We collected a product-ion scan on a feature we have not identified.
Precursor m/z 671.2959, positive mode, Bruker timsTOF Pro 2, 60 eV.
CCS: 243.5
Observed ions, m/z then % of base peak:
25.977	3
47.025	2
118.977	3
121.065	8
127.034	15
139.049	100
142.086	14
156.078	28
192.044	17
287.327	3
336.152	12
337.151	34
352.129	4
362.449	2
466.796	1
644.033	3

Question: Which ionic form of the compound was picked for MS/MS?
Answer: [2M+H]+
Question: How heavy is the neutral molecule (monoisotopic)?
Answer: 335.1445
Question: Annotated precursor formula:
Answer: C34H39F4N6O4+
Question: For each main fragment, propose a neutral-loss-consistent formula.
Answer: 139.049 C6H7N2O2+; 127.034 C7H5F2+
Question: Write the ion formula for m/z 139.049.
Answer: C6H7N2O2+
Question: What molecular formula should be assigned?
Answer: C17H19F2N3O2
Question: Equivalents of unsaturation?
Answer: 9
Question: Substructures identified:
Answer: amide, methoxy, benzene ring, pyrazole, aryl fluoride
Question: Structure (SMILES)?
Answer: COc1cc(C(=O)NCC2(c3c(F)cccc3F)CCC2)nn1C
